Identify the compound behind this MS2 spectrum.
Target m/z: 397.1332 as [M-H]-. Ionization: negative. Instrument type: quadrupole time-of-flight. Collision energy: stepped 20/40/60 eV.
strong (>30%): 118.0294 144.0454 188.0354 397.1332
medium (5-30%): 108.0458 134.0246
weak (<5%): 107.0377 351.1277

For [M-H]- the neutral molecule weighs 397.1332 + 1.0073 = 398.1405.
10 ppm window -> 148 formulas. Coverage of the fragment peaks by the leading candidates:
C17H20F2N4O5 +0.8 ppm, 100%
C18H24F2N4S2 -1.4 ppm, 100%
C12H18N10O6 -1.5 ppm, 100%
C22H23ClN2O3 +1.9 ppm, 100%
Product-ion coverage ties C22H23ClN2O3 with C12H18N10O6; formula assigned as C22H23ClN2O3 (+1.9 ppm, RDBE 12).
Consistent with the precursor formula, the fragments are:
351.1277 C21H20ClN2O-, loss of CH2O2
188.0354 C10H6NO3-, loss of C12H16ClN
144.0454 C9H6NO-, loss of C13H16ClNO2
134.0246 C7H4NO2-, loss of C15H18ClNO
118.0294 C7H4NO-, loss of C15H18ClNO2
108.0458 C6H6NO-, loss of C16H16ClNO2
Possible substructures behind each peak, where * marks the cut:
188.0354 *C(=O)CC1Oc2ccccc2NC1=O
134.0246 *Oc1ccccc1NC(*)=O
118.0294 *C(=O)Nc1ccccc1*
108.0458 *Nc1ccccc1O*
Formula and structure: C22H23ClN2O3; CC1(c2cccc(Cl)c2)CCN(C(=O)CC2Oc3ccccc3NC2=O)CC1
Stereoisomers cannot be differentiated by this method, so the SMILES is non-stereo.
